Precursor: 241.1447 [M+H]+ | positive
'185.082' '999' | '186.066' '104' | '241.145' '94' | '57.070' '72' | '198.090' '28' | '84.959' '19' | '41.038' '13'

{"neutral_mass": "240.1375", "formula": "C14H16N4", "fragments": "185.082 C10H9N4+; 57.070 C4H9+", "class": "Imidazoquinolines", "smiles": "CC(C)Cn1cnc2c(N)nc3ccccc3c21", "name": "Imiquimod", "instrument": "Orbitrap ID-X", "collision_energy": "NCE 45"}
